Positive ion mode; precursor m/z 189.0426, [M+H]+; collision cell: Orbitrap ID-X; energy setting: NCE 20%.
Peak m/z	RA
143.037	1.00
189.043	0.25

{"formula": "C7H9ClN2O2", "fragments": "143.037 C6H8ClN2+", "neutral_losses": "CH2O2 (formic acid (or H2O + CO)) to 143.037", "groups": "carboxylic acid, pyrazole, aryl chloride", "smiles": "Cc1nn(C(C)C(=O)O)cc1Cl", "name": "2-(4-chloro-3-methyl-1H-pyrazol-1-yl)propanoic acid"}
